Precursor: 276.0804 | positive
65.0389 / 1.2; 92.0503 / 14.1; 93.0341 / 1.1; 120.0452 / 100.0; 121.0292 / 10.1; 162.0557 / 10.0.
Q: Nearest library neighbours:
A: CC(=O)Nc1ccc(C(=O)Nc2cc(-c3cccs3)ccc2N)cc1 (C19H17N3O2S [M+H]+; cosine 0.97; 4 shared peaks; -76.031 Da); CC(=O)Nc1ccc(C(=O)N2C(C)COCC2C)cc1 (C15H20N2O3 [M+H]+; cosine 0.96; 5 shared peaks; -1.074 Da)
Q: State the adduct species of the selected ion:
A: [M+H]+
Q: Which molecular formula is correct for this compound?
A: C13H13N3O2S
Q: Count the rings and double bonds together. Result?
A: 9
Q: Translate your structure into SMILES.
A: CC(=O)Nc1ccc(C(=O)Nc2ncc(C)s2)cc1
Q: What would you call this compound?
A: 4-acetamido-N-(5-methyl-1,3-thiazol-2-yl)benzamide
Q: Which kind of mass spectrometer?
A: Bruker timsTOF Pro 2
Q: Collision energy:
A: 40 eV
Q: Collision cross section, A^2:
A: 165.1
